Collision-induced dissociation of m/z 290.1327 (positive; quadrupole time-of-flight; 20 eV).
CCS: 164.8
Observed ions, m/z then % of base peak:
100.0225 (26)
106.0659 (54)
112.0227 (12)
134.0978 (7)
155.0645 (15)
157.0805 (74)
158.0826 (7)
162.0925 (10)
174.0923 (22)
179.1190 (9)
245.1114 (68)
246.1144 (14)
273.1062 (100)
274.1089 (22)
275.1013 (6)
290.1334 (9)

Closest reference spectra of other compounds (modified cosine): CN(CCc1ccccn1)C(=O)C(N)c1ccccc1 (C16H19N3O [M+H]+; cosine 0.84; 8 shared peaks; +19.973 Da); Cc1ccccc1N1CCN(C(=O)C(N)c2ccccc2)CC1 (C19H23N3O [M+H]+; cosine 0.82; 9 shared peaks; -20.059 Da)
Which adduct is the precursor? [M+H]+
Anyone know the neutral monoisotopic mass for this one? 289.1249
Molecular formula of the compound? C15H19N3OS
Rings/DBs: 8
Functional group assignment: amide; primary amine; benzene ring; thiazole
SMILES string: CCN(CCc1nccs1)C(=O)C(N)c1ccccc1
